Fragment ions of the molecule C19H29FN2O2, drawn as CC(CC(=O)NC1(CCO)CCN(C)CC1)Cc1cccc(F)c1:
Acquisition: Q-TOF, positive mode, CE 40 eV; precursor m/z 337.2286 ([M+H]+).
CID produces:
# Mass Abund
1 142.123 100
2 179.087 97
3 306.187 65
4 109.045 56
5 124.113 41
6 161.077 28
7 81.071 27
8 337.229 27
9 100.076 23
10 91.055 23
11 196.114 21
12 77.039 20
CCS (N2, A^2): 177.9
